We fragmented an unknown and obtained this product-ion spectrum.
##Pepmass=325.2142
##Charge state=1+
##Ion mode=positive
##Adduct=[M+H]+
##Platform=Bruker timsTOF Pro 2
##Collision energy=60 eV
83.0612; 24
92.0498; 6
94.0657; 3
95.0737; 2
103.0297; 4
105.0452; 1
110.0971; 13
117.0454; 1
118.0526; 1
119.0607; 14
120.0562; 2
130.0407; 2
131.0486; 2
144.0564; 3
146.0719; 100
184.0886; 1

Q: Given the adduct [M+H]+, what is the neutral mass? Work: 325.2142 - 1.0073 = 324.2069 Da.
For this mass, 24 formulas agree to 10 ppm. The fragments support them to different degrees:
C15H25FN6O -1.4 ppm, 97%
C18H24N6 +2.1 ppm, 99%
C15H28N6S -8.3 ppm, 96%
Result: C18H24N6 (+2.1 ppm, RDBE 10). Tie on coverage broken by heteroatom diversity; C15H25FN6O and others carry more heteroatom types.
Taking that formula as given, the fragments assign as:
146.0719 C8H8N3+, loss of C10H17N3
119.0607 C7H7N2+, loss of C11H18N4
110.0971 C7H12N+, loss of C11H13N5
92.0498 C6H6N+, loss of C12H19N5
83.0612 C4H7N2+, loss of C14H18N4
Annotated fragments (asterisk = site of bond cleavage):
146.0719 *CN(C)c1ccnc(C#N)c1
119.0607 *CN(C)c1ccnc(*)c1
110.0971 *CC1CCCN(C)C1*
83.0612 *c1cncn1C
Taken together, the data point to 4-[methyl({[(2R,3S)-1-methyl-2-(1-methyl-1H-imidazol-5-yl)piperidin-3-yl]methyl})amino]pyridine-2-carbonitrile (C18H24N6; CN(CC1CCCN(C)C1c1cncn1C)c1ccnc(C#N)c1).
